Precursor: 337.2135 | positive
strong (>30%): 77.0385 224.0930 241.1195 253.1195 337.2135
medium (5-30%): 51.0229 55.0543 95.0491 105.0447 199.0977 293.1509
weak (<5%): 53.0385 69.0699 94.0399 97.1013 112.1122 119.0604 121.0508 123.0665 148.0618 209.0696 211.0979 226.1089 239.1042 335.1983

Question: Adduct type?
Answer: [M+H]+
Question: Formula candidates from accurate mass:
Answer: C19H24N6 (-0.1 ppm), C21H27F3 (-0.8 ppm), C16H33O5P (-1.0 ppm), C11H28N8O2S (+1.9 ppm), C16H25FN6O (-3.5 ppm); 13 CHNOPSFCl formulas within 5 ppm
Question: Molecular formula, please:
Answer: C19H24N6
Question: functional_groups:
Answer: aniline nitrogen; benzene ring; piperidine; pyrazole; pyrimidine
Question: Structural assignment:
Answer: c1ccccc1Nc1nc(N2CC(C)CC(C)C2)nc2c1cnn2C
Question: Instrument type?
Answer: Orbitrap ID-X, MSn scans merged into one pseudo-MS2
Question: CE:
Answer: stepped or merged NCE 20/40/60
